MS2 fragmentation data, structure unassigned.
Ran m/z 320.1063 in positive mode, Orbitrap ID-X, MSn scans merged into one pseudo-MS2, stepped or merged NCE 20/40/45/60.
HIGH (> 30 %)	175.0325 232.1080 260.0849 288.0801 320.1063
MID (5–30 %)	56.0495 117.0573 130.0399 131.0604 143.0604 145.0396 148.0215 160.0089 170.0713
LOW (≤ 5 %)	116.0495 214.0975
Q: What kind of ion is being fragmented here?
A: [M+H]+
Q: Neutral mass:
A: 319.0991
Q: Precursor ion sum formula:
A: C15H18N3O3S+
Q: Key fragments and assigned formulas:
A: 288.0801 C14H14N3O2S+, 260.0849 C13H14N3OS+, 175.0325 C9H7N2S+
Q: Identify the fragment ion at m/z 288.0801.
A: C14H14N3O2S+
Q: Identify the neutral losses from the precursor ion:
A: CH4O (methanol) to 288.0801
Q: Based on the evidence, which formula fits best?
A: C15H17N3O3S
Q: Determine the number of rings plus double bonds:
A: 9
Q: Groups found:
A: ester; methoxy; thioether; benzene ring; morpholine; pyrimidine
Q: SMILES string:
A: c1ccc2c(N3CCOCC3)nc(SCC(=O)OC)nc2c1
